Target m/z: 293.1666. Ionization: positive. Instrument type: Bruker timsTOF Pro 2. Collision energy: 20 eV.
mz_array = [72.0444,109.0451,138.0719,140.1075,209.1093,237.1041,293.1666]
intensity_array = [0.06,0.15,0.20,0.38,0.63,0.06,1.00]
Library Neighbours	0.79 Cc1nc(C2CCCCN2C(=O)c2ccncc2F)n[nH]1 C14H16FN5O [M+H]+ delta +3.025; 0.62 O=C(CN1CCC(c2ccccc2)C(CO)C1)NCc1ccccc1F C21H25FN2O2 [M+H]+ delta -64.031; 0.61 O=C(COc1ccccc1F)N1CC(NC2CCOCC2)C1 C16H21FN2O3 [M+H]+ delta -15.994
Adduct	[M+H]+
Candidate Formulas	C17H25O2P (+0.4 ppm), C16H21FN2O2 (+2.1 ppm), C15H26ClFO2 (-4.1 ppm); 14 CHNOPSFCl formulas within 10 ppm
Formula	C16H21FN2O2
Fragments	209.1093 C11H14FN2O+; 140.1075 C8H14NO+; 138.0719 C8H9FN+; 109.0451 C7H6F+; 72.0444 C3H6NO+
Smiles	C1(C2CC2)CN(CC(=O)NCc2ccccc2F)CCO1
